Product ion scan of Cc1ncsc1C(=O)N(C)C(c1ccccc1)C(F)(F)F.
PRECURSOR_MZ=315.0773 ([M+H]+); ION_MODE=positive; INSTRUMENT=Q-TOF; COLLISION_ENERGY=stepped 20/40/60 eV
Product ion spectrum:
315.0779 100
99.0143 40
109.0455 37
159.0423 24
126.0015 10
70.9953 7
72.0030 7
127.0089 6
98.0065 3
101.0100 2
CCS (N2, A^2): 166.6
